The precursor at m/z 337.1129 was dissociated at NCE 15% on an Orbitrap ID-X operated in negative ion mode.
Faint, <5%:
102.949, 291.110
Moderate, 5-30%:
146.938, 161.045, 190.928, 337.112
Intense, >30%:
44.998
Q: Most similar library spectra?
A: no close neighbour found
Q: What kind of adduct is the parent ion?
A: [M+HCOO]-
Q: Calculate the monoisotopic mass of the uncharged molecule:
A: 292.1158
Q: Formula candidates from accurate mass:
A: C13H21FO4S (+0.8 ppm), C13H19ClF2N2O (-2.4 ppm), C12H20O8 (-3.8 ppm), C10H19F3O6 (+4.5 ppm); 15 CHNOPSFCl formulas within 5 ppm
Q: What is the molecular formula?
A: C12H20O8
